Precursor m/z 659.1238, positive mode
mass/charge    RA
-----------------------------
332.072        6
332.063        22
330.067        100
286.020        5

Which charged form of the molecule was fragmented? [2M+H]+. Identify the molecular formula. C15H17Cl2NO3. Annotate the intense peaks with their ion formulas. 330.067 C15H18Cl2NO3+. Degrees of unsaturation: 7. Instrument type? Bruker timsTOF Pro 2. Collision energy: 20 eV. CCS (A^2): 239.3.
